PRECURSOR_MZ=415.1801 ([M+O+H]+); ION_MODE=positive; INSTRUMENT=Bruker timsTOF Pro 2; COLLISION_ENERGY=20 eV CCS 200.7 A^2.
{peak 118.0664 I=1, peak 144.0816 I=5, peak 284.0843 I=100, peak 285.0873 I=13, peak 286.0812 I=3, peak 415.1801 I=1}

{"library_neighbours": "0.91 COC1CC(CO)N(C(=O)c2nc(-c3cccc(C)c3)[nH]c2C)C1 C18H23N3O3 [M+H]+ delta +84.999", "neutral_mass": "398.1761", "formula": "C23H27ClN2O2", "fragments": "284.0843 C17H15ClNO+; 144.0816 C10H10N+", "smiles": "OCC1CCN(Cc2ccccc2NCC2=Cc3cc(Cl)ccc3OC2)CC1"}
